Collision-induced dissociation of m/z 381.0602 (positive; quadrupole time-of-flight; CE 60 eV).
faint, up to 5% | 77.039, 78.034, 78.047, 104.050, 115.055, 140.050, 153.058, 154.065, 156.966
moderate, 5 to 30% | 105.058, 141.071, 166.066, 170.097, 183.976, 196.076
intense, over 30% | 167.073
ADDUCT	[M+H]+
FORMULA	C20H17BrN2O
SMILES	Cc1ccc(NC(=O)c2cccc(-c3ccccn3)c2C)c(Br)c1
NAME	N-(2-bromo-4-methylphenyl)-2-methyl-3-(pyridin-2-yl)benzamide
